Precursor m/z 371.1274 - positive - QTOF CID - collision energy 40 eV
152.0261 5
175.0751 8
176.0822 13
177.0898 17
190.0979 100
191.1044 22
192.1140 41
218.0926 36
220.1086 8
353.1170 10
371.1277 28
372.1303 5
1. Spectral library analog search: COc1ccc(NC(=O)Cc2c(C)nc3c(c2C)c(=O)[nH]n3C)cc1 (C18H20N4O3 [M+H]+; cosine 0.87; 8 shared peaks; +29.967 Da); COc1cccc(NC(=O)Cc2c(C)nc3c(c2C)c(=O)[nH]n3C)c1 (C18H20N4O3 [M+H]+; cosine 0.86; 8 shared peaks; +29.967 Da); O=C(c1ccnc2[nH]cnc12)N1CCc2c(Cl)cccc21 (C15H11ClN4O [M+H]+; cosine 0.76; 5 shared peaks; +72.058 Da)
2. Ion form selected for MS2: [M+H]+
3. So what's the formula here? C19H19ClN4O2
4. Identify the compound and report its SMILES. Cn1[nH]c(=O)c2c(C)c(CC(=O)N3Cc4cccc(Cl)c4C3)c(C)nc21
5. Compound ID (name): 5-[2-(4-chloro-2,3-dihydro-1H-isoindol-2-yl)-2-oxoethyl]-1,4,6-trimethyl-1H,2H,3H-pyrazolo[3,4-b]pyridin-3-one
